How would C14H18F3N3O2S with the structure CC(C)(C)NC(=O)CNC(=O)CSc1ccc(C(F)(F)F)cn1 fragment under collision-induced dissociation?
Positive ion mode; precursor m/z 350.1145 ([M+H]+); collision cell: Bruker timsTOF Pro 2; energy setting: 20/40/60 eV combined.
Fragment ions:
[146.022[17] [C6H3F3N+] 192.010[86] [C7H5F3NS+] 220.005[100] [C8H5F3NOS+]]
